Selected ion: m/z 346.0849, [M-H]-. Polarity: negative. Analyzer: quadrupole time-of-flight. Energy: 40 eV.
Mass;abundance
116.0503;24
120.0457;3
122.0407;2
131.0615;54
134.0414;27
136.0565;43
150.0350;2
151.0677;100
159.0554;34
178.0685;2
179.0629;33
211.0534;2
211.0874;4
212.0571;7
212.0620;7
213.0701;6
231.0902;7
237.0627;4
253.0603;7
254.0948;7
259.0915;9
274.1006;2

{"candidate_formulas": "C16H14FN3O5 (+1.2 ppm), C14H16F3N3O2S (+1.9 ppm), C14H13F4N3O3 (+8.3 ppm); 92 CHNOPSFCl formulas within 10 ppm", "formula": "C16H14FN3O5", "fragments": "151.0677 C8H8FN2-; 136.0565 C8H7FN-; 131.0615 C8H7N2-", "smiles": "O=C(O)c1ccc(CNC(=O)c2cc(N3CCNC3=O)ccc2F)o1"}
